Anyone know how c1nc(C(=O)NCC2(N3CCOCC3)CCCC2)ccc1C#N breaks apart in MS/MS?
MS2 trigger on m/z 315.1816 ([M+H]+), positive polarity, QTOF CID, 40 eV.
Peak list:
81.0702	100
88.0760	65
131.0245	61
103.0295	39
148.0512	37
79.0546	31
70.0655	8
130.0407	7
CCS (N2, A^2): 177.1
